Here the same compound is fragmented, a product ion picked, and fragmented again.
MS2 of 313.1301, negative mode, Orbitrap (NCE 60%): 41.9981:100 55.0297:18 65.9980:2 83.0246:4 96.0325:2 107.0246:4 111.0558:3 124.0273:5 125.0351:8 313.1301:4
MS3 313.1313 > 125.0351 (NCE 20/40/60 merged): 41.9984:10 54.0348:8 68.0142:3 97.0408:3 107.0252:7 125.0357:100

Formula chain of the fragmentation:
C16H17N4O3- -(C11H12N2O)-> C5H5N2O2-
Adduct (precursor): [M-H]-. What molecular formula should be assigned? C16H18N4O3. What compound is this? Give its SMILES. Cn1c(=O)[nH]cc(C(=O)N2CC(N)C(c3ccccc3)C2)c1=O.
